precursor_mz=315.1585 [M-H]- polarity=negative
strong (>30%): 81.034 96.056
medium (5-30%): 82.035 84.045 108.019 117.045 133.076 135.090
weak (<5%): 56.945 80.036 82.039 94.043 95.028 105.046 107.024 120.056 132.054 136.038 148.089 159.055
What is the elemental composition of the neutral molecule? C15H20N6O2
Going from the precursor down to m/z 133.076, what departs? C7H10N4O2
What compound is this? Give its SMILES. CN1C(=O)CCC(C(=O)Nc2nccn2C)C1c1nccn1C
Which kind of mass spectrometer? Bruker timsTOF Pro 2
CE: 60 eV
CCS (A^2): 175.1
